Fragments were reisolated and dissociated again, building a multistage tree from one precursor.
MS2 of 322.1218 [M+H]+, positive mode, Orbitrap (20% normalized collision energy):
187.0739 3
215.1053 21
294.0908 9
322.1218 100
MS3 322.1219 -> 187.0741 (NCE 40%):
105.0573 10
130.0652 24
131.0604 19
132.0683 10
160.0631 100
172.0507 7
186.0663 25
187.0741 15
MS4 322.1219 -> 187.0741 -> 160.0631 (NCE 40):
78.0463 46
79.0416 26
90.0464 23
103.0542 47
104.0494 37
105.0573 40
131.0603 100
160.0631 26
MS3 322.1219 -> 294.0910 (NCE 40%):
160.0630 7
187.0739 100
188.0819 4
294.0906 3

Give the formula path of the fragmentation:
C15H20N3O3S+ -(C5H11O2S)-> C10H9N3O+ -(CHN)-> C9H8N2O+
C15H20N3O3S+ -(C2H4)-> C13H16N3O3S+
So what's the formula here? C15H19N3O3S. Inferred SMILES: CCCS(=O)(=O)Nc1cccc(-c2ccc(OCC)nn2)c1.
